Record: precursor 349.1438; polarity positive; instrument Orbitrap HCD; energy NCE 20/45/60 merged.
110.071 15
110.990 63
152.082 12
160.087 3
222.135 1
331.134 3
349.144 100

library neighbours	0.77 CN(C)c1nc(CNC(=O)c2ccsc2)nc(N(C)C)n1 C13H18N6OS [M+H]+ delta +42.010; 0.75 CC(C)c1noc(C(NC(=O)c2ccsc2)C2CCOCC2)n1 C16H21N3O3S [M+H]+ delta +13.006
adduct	[M+H]+
formula	C15H20N6O2S
precursor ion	C15H21N6O2S+
fragments	331.134 C15H19N6OS+; 110.990 C5H3OS+
groups	amide, morpholine, thiophene
smiles	CN(C)c1nc(CNC(=O)c2ccsc2)nc(N2CCOCC2)n1
